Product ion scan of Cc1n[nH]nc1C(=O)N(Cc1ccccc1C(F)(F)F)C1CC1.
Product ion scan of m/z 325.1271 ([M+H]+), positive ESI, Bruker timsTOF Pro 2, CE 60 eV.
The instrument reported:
abundant	109.046; 159.042
less abundant	110.035; 119.030; 133.046; 139.036
low abundance	83.029; 99.023
